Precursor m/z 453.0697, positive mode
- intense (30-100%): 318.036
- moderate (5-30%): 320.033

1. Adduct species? [M+H]+
2. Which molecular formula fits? C20H21ClN2O4S2
3. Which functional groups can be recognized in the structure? amide, sulfone, benzene ring, thiophene, aryl chloride
4. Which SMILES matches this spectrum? O=C(Nc1sc2c(c1C(=O)NC1CCS(=O)(=O)C1)CCCC2)c1ccc(Cl)cc1
5. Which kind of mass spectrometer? Bruker timsTOF Pro 2
6. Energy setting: 20 eV
7. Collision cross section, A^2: 210.1
